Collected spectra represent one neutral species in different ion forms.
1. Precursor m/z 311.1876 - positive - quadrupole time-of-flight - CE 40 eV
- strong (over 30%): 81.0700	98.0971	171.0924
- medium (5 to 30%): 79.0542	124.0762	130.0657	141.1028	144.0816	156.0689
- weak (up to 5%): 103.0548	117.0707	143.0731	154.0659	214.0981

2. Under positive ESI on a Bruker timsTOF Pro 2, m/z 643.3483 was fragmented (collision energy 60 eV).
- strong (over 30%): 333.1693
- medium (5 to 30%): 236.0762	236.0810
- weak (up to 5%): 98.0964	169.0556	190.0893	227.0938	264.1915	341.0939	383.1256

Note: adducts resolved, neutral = 310.1803 from 311.1876 as [M+H]+, 310.1795 from 643.3483 as [2M+Na]+.
Which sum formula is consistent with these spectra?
C18H22N4O
Major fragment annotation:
from the [2M+Na]+ precursor, 333.1693 C18H22N4NaO+, 236.0810 C14H10N3O+
Elucidated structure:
c1cc(C(C)NC(=O)N2CC3CCC2C3)cc(-n2cccn2)c1
